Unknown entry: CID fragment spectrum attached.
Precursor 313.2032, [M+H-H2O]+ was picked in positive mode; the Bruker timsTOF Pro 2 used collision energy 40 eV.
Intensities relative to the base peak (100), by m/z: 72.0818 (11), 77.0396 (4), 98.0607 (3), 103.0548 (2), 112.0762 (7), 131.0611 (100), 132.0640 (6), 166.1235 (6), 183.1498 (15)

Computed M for [M+H-H2O]+: 313.2032 + 17.0033 = 330.2065
Formula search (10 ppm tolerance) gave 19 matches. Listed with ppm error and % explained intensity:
C15H27FN4O3 -0.7 ppm, 34%
C9H28FN8O2P +2.4 ppm, 33%
C18H26N4O2 +2.8 ppm, 96%
C11H23FN10O +7.4 ppm, 96%
Parsimony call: C18H26N4O2 (+2.8 ppm, RDBE 8) beats C11H23FN10O, which covers the fragments equally but needs more heteroatom kinds.
Assign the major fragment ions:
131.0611 C8H7N2+, loss of C10H18N2O
112.0762 C6H10NO+, loss of C12H15N3
98.0607 C5H8NO+, loss of C13H17N3
77.0396 C6H5+, loss of C12H20N4O; phenyl
72.0818 C4H10N+, loss of C14H15N3O
Q: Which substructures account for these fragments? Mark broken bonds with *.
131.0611 *Cc1nc2ccccc2n1*
98.0607 *C1CC(OC)CN1
72.0818 *C1CNC(*)C1
Spectrum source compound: COC1CNC(C(=O)NCCc2nc3ccccc3n2C(C)C)C1, C18H26N4O2.
